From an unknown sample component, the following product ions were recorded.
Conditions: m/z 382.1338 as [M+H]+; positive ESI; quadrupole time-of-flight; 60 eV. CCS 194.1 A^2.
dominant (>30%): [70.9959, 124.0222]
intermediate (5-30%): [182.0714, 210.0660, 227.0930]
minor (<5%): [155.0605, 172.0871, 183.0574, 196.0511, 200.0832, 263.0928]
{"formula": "C19H19N5O2S", "smiles": "COC(C)c1nc(Cn2cnc3c(cnn3-c3ccccc3C)c2=O)cs1"}
